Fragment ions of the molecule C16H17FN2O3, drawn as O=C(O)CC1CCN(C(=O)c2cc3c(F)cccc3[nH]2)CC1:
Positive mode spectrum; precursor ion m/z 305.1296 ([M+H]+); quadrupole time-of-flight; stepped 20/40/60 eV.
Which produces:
79.0554 9
81.0710 18 C6H9+
82.0668 35 C5H8N+
85.0660 19 C5H9O+
107.0303 41
109.0658 5
124.0766 9
126.0923 32 C7H12NO+
127.0763 5 C7H11O2+
128.0717 8 C6H10NO2+
134.0422 30 C8H5FN+
144.1028 100 C7H14NO2+
152.0715 33
162.0358 80 C9H5FNO+
170.0818 54 C8H12NO3+
305.1305 82 C16H18FN2O3+
